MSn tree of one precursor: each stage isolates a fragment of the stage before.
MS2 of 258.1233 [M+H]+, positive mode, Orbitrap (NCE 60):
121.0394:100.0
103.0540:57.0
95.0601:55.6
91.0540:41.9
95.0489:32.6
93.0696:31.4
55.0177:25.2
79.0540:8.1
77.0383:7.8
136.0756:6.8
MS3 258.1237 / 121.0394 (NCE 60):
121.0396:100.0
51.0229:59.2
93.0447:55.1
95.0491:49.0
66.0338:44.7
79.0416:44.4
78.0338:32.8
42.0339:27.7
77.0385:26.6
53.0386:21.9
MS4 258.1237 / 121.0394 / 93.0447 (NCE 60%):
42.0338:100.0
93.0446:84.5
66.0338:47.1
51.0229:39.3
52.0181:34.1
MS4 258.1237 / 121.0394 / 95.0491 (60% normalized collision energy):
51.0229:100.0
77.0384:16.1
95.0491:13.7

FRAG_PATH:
C14H16N3O2+, minus C8H11NO gives C6H5N2O+, minus CO gives C5H5N2+
Q: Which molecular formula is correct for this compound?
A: C14H15N3O2
Q: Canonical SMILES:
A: O=C(Nc1ccncc1)N1CCCC1c1ccco1
